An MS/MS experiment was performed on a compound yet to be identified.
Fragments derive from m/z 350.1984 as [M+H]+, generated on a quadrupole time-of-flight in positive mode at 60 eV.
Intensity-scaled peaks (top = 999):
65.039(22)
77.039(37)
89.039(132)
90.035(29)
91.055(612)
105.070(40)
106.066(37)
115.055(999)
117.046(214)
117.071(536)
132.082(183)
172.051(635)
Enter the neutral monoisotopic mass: 349.1903
Report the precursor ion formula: C20H24N5O+
What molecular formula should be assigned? C20H23N5O
Elucidated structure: CN(C)CCc1ccc(CNC(=O)c2cnn(-c3ccccc3)n2)cc1
